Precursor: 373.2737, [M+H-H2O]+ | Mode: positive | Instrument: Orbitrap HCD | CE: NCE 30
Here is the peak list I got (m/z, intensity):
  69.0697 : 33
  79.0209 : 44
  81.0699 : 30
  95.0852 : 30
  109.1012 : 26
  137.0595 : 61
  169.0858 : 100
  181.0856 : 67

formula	C24H38O4
name	antroquinonol
smiles	COC1=C(OC)C(O)C(CC=C(C)CCC=C(C)CCC=C(C)C)C(C)C1=O
